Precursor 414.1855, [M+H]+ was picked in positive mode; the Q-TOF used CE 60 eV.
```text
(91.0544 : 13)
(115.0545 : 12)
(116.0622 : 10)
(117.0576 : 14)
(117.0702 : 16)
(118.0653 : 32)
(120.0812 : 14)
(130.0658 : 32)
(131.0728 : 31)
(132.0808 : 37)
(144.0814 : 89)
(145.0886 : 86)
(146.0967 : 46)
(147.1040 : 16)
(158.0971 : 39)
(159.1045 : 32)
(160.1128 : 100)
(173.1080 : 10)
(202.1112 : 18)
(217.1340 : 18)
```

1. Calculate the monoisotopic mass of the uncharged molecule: 413.1773
2. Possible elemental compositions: C19H28FN3O4S (-0.6 ppm), C22H27N3O3S (+2.2 ppm), C10H27F4N9S2 (+3.7 ppm), C16H27ClF3N5O2 (-5.6 ppm); 112 CHNOPSFCl formulas within 10 ppm
3. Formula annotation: C22H27N3O3S
4. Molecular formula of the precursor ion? C22H28N3O3S+
5. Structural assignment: CN(C)c1ccc(C2(C(=O)N3CCN(S(C)(=O)=O)c4ccccc4C3)CC2)cc1
